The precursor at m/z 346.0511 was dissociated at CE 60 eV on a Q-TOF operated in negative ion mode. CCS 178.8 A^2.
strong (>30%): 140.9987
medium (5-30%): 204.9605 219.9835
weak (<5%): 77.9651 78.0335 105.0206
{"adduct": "[M-H]-", "formula": "C14H18ClNO5S", "smiles": "COc1ccc(S(=O)(=O)NCC2(C(=O)O)CCCC2)cc1Cl"}
